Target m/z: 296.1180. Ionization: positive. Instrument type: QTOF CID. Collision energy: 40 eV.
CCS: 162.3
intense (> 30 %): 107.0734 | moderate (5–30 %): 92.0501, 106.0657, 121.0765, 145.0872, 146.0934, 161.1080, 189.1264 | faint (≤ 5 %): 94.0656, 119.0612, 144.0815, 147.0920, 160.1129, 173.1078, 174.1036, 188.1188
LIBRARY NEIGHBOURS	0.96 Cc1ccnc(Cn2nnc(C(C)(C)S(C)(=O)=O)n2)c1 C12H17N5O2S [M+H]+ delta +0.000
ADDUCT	[M+H]+
FORMULA	C12H17N5O2S
FRAGMENTS	107.0734 C7H9N+, 106.0657 C7H8N+, 94.0656 C6H8N+, 92.0501 C6H6N+
SMILES	c1ccc(C)c(Cn2nnc(C(C)(C)S(C)(=O)=O)n2)n1
